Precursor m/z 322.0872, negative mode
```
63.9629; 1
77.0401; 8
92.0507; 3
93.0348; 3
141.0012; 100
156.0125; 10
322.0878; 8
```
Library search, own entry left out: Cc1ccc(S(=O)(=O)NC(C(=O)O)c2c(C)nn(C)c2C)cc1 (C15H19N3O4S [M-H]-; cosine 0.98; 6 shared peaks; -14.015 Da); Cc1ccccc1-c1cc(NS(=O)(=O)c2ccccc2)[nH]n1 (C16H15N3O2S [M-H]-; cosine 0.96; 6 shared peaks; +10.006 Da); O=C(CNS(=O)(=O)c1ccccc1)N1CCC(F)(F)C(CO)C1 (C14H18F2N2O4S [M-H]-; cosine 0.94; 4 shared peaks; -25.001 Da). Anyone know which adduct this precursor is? [M-H]-. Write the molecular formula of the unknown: C14H17N3O4S. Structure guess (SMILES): Cc1nn(C)c(C)c1C(NS(=O)(=O)c1ccccc1)C(=O)O. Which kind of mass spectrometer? Bruker timsTOF Pro 2. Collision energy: 20/40/60 eV combined. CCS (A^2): 171.0.
